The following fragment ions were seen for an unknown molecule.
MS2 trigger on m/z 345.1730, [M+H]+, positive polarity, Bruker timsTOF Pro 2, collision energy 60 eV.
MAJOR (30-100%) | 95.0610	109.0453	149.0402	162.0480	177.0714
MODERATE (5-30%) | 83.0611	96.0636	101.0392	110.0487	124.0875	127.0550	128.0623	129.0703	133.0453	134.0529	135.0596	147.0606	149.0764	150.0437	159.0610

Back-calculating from [M+H]+, 345.1730 - 1.0073 yields a neutral mass of 344.1657 Da.
Elemental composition C18H21FN4O2 (+2.5 ppm, RDBE 10), picked from 54 formulas within 10 ppm.
Diagnostic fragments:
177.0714 C11H10FO+, loss of C7H12N4O
149.0402 C9H6FO+, loss of C9H16N4O
134.0529 C9H7F+, loss of C9H15N4O2
133.0453 C9H6F+, loss of C9H16N4O2
109.0453 C7H6F+, loss of C11H16N4O2; fluorobenzyl
Rough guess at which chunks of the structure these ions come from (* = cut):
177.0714 *C(C)c1oc2ccc(F)cc2c1C
149.0402 *c1oc2ccc(F)cc2c1C
Assigned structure Cc1c(C(C)NC(=O)N(C)Cc2cnn(C)c2)oc2ccc(F)cc12; molecular formula C18H21FN4O2.
